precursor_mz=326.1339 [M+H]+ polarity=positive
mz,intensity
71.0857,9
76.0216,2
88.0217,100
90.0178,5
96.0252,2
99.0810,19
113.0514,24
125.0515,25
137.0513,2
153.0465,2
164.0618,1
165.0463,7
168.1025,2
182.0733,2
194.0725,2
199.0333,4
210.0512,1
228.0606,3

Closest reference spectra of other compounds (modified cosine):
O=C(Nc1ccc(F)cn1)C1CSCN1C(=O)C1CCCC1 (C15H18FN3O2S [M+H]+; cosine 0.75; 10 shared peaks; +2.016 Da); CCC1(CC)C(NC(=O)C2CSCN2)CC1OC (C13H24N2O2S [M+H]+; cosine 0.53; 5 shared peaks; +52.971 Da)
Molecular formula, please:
C15H20FN3O2S
Assigned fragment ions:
125.0515 C6H6FN2+, 113.0514 C5H6FN2+, 99.0810 C6H11O+, 88.0217 C3H6NS+, 71.0857 C5H11+
What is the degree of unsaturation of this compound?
7
Best-matching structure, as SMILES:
CC(C)(C)CC(=O)N1CSCC1C(=O)Nc1ccc(F)cn1
MS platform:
Bruker timsTOF Pro 2
Energy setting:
40 eV
CCS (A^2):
175.6
